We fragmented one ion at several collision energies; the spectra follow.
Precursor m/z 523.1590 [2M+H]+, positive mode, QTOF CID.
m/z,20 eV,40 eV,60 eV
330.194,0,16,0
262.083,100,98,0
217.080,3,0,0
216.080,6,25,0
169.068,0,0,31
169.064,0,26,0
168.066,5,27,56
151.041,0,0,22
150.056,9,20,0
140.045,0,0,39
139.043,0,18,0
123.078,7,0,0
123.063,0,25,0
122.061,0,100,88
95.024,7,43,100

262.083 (C12H12N3O4+) dominates at low energy and 95.024 (C4H3N2O+) at high energy.
1. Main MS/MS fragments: 262.083 C12H12N3O4+; 168.066 C8H10NO3+; 151.041 C8H7O3+; 150.056 C8H8NO2+; 140.045 C5H6N3O2+; 122.061 C7H8NO+; 95.024 C4H3N2O+
2. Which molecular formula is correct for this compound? C12H11N3O4
3. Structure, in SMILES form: c1(C(=O)N2CCc3occc3C2C(=O)O)cn[nH]c1
